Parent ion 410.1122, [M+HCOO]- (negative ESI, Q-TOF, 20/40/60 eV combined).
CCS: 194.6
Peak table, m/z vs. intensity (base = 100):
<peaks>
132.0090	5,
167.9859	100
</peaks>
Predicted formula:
C17H20ClN3O4
Putative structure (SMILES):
CN(C(=O)CCn1c(=O)oc2cc(Cl)ccc21)C1(C(N)=O)CCCC1
Give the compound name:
1-[3-(6-chloro-2-oxo-2,3-dihydro-1,3-benzoxazol-3-yl)-N-methylpropanamido]cyclopentane-1-carboxamide
